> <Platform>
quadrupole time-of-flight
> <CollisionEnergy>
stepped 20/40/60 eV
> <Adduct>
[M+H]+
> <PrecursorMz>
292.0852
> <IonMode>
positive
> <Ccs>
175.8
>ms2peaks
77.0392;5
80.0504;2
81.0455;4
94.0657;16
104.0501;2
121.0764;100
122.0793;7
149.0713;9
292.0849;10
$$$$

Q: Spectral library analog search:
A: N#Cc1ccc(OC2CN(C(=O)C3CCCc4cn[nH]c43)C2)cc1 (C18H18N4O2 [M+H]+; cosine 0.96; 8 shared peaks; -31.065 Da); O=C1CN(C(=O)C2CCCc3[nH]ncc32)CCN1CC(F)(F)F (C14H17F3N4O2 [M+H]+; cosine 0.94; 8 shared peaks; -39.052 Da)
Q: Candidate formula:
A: C14H14ClN3O2
Q: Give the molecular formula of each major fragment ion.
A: 149.0713 C8H9N2O+, 121.0764 C7H9N2+, 94.0657 C6H8N+, 81.0455 C4H5N2+, 77.0392 C6H5+
Q: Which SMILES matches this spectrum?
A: O=C(Nc1ccc(O)c(Cl)c1)C1CCc2cn[nH]c2C1
